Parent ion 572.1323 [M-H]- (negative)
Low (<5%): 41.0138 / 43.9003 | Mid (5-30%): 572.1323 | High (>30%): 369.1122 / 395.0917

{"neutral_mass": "573.1406", "formula": "C25H22F3N7O4S", "smiles": "c1cc(NC(=O)Nc2ccc(N(C)c3ccnc(Nc4cccc(S(N)(=O)=O)c4)n3)cc2)ccc1OC(F)(F)F", "instrument": "Orbitrap ID-X", "collision_energy": "NCE 15"}
